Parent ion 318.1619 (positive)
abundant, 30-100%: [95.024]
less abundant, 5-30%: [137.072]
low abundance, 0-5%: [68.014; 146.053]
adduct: [M+H]+
candidate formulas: C14H21F2N3O3 (-1.5 ppm), C17H20FN3O2 (+2.1 ppm), C14H24ClF4N (+4.0 ppm); 29 CHNOPSFCl formulas within 10 ppm
formula: C17H20FN3O2
smiles: CC(C)n1cnc(C(=O)N2CC(O)CC2c2cccc(F)c2)c1
instrument: Bruker timsTOF Pro 2
collision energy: 60 eV
ccs: 173.0
